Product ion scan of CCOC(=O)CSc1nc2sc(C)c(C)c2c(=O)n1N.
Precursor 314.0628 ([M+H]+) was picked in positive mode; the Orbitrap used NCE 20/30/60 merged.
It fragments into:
above 30% of base peak: m/z 268.021 [C10H10N3O2S2+], 314.063 [C12H16N3O3S2+], 195.988 [C8H6NOS2+]
5-30%: m/z 213.015 [C8H9N2OS2+], 166.032, 240.026 [C9H10N3OS2+], 210.999 [C8H7N2OS2+], 193.996 [C8H6N2S2+], 152.016, 154.032
below 5%: m/z 179.027 [C8H7N2OS+], 184.043, 171.035, 124.021, 182.027, 97.010, 192.989 [C8H5N2S2+]
